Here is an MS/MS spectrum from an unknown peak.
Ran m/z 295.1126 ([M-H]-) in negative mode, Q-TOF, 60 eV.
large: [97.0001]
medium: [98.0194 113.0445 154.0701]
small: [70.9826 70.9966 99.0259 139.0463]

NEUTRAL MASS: 296.1195
PRECURSOR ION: C14H19N2O3S-
FRAGMENTS: 154.0701 C8H12NS-; 97.0001 C4H3NS-
FORMULA: C14H20N2O3S
RDBE: 6
GROUPS: carboxylic acid, amide, thiazole
SMILES: CC(C)(C)c1csc(CCNC(=O)C2CC2C(=O)O)n1
